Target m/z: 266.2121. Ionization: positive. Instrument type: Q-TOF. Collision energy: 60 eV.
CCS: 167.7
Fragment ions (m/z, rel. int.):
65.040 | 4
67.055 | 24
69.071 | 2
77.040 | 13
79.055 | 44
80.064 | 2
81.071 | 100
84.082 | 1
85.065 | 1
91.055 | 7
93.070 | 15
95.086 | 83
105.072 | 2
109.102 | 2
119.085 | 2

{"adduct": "[M+H]+", "neutral_mass": "265.2042", "precursor_ion": "C16H28NO2+", "fragments": "95.086 C7H11+, 93.070 C7H9+, 91.055 C7H7+, 81.071 C6H9+, 79.055 C6H7+, 67.055 C5H7+, 65.040 C5H5+", "formula": "C16H27NO2", "smiles": "CC1COCC1NC(=O)C1CCC2CCCCC2C1", "name": "N-(4-methyloxolan-3-yl)-decahydronaphthalene-2-carboxamide"}
